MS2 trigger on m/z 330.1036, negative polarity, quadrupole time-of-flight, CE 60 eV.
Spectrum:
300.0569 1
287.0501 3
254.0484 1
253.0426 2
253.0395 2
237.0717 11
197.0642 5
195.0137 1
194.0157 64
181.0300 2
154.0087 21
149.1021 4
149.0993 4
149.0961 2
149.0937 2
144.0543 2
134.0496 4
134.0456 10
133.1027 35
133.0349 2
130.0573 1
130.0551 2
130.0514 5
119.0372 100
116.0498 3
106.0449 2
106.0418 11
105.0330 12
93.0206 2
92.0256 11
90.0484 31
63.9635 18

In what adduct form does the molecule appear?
[M-H]-
Any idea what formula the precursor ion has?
C15H16N5O2S-
Formula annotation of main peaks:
197.0642 C10H13O2S-, 134.0456 C5H4N5-, 133.1027 C10H13-, 119.0372 C5H3N4-, 90.0484 C7H6-, 63.9635 O2S-
What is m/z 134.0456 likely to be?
C5H4N5-
Determine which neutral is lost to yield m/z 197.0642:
C5H3N5
Proposed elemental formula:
C15H17N5O2S
How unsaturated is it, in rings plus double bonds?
10
Any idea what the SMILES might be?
CC(C)Cc1ccc(S(=O)(=O)Nc2nc3ncccn3n2)cc1
